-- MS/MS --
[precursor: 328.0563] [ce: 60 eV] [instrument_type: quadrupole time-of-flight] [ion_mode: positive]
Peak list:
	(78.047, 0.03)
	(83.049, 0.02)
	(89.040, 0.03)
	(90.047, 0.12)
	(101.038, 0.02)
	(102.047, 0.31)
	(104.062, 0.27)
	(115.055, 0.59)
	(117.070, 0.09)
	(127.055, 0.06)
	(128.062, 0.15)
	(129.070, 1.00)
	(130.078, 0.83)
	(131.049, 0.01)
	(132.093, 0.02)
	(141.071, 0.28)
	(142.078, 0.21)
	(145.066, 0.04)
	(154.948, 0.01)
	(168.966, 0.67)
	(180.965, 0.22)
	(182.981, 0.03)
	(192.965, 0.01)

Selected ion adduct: [M+H]+. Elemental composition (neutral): C14H18BrNO3. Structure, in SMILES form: C(O)CNC(=O)C1(c2cccc(Br)c2)CCOCC1.
